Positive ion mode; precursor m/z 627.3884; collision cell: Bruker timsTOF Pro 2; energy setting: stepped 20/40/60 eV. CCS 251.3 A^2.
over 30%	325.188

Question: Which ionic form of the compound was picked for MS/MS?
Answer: [2M+Na]+
Question: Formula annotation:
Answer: C18H26N2O2
Question: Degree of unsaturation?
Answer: 7
